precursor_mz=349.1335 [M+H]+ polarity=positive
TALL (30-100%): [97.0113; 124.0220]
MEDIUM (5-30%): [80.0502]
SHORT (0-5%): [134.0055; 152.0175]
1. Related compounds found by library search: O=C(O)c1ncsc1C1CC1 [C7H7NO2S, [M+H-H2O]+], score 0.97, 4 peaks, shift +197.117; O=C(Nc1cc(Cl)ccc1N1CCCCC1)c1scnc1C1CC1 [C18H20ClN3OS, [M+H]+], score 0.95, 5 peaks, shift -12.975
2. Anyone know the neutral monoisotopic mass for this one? 348.1256
3. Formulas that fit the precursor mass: C24H16N2O (-0.1 ppm), C16H20N4O3S (+1.8 ppm), C12H16N10OS (+9.5 ppm); 88 CHNOPSFCl formulas within 10 ppm
4. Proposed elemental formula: C16H20N4O3S
5. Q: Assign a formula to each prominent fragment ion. 152.0175 C7H6NOS+; 134.0055 C7H4NS+; 124.0220 C6H6NS+
6. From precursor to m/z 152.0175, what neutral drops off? C9H15N3O2
7. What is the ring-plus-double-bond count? 9
8. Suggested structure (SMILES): CC(C)c1nnc(C2COCCN2C(=O)c2scnc2C2CC2)o1
9. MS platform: Bruker timsTOF Pro 2
10. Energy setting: 60 eV
11. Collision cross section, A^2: 263.9
